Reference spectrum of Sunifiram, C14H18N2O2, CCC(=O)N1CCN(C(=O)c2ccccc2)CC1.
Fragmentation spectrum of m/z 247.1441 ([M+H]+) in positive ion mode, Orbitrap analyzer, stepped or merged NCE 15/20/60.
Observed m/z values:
57.0334 | 3%; 77.0384 | 9%; 95.0490 | 27%; 105.0334 | 100%; 191.1181 | 27%; 247.1445 | 23%
